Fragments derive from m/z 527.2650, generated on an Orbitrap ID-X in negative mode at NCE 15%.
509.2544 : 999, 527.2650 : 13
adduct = [M-H]-
formula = C30H40O8
name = Deacetyl ganoderic acid F
smiles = CC(CC(=O)CC(C)C1CC(=O)C2(C)C3=C(C(=O)C(O)C12C)C1(C)CCC(=O)C(C)(C)C1CC3=O)C(=O)O
